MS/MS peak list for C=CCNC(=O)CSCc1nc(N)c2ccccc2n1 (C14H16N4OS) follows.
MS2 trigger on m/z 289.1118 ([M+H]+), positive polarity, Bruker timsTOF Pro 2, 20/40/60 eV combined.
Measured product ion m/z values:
190.045:999 129.045:336 289.112:259 119.061:57 232.055:49 173.018:47 204.060:45 159.080:43 160.088:37 102.034:35
Ion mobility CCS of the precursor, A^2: 164.7
